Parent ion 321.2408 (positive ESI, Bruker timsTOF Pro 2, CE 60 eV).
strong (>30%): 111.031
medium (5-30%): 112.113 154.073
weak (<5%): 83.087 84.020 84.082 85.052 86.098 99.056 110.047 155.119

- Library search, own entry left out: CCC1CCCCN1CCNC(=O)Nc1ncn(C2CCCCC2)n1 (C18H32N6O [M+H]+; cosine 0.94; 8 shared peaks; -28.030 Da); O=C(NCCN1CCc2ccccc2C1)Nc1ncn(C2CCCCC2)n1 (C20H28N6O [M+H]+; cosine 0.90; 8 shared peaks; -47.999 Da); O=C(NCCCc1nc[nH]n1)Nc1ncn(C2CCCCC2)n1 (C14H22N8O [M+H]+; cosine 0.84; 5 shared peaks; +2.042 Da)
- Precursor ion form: [M+H]+
- MolecularFormula: C16H28N6O
- Major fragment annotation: 154.073 C5H8N5O+; 112.113 C7H14N+; 111.031 C3H3N4O+; 85.052 C2H5N4+
- Deduced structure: O=C(NCCN1CCCCC1)Nc1ncn(C2CCCCC2)n1
